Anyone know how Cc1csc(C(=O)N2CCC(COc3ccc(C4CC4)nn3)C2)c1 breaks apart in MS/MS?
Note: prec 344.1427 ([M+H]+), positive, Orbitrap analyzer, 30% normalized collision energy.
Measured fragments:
110.0598 4 C6H8NO+
125.0053 100 C6H5OS+
208.0789 53 C11H14NOS+
246.1237 7 C13H16N3O2+
